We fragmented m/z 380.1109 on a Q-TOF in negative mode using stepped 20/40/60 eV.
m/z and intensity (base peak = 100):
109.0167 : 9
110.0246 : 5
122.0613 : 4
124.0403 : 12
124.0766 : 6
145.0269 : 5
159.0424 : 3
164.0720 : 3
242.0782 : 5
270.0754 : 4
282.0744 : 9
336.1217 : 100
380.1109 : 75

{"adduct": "[M-H]-", "formula": "C19H18F3NO4", "smiles": "C(c1cc(C(=O)O)c(C)o1)N(C)C(=O)C1CC1c1ccccc1C(F)(F)F"}
